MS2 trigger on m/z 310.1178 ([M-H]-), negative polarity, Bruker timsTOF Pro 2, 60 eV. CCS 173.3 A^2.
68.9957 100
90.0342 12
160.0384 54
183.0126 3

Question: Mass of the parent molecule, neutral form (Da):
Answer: 311.1245
Question: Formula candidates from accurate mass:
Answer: C10H22FN5OS2 (+0.3 ppm), C17H20ClF2N (-0.5 ppm), C15H16F3N3O (+1.7 ppm), C11H23FN3O2PS (+5.8 ppm), C14H18FN3O4 (-9.8 ppm); 36 CHNOPSFCl formulas within 10 ppm
Question: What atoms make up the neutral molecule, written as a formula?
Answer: C15H16F3N3O
Question: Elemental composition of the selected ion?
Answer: C15H15F3N3O-
Question: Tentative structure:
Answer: Cc1nc(C(F)(F)F)ccc1C(=O)NCc1ccc(C)n1C
Question: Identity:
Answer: N-[(1,5-dimethyl-1H-pyrrol-2-yl)methyl]-2-methyl-6-(trifluoromethyl)pyridine-3-carboxamide
